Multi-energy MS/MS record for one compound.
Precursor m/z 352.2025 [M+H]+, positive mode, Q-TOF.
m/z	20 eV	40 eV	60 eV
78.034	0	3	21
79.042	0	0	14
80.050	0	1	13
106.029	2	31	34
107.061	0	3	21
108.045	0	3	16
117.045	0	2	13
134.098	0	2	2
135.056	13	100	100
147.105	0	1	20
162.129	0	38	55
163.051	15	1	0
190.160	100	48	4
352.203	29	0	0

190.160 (C13H20N+) is most intense at low collision energy but is overtaken by 135.056 (C7H7N2O+) at high collision energy.
fragments	190.160 C13H20N+; 163.051 C8H7N2O2+; 162.129 C11H16N+; 147.105 C10H13N+; 135.056 C7H7N2O+; 117.045 C7H5N2+; 108.045 C6H6NO+; 107.061 C6H7N2+
formula	C21H25N3O2
name	N-[2-(6-tert-butyl-1,2,3,4-tetrahydroquinolin-1-yl)-2-oxoethyl]pyridine-3-carboxamide
smiles	c1ccc(C(=O)NCC(=O)N2CCCc3cc(C(C)(C)C)ccc32)cn1
